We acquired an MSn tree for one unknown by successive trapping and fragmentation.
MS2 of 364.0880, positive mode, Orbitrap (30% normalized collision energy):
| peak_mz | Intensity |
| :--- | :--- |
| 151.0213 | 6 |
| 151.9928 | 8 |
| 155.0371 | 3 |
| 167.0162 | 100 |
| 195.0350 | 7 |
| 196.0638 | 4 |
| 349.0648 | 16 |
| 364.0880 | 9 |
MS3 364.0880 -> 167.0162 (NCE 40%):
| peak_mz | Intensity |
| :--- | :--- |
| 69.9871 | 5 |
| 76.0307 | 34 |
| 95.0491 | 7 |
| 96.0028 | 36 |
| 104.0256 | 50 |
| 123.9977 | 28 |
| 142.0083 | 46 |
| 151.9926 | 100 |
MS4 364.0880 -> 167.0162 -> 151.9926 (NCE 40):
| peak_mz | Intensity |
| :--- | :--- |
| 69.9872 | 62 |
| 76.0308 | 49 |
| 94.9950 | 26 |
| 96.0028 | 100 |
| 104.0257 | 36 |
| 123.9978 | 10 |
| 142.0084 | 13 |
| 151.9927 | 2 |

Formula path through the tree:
C17H19ClN3O2S+ -(C9H12ClN3)-> C8H7O2S+ -(CH3)-> C7H4O2S+
Q: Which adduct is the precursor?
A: [M+H]+
Q: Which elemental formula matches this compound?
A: C17H18ClN3O2S
Q: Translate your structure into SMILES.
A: C[S+]([O-])c1cccc(C(=O)N2CCN(c3ccc(Cl)cn3)CC2)c1
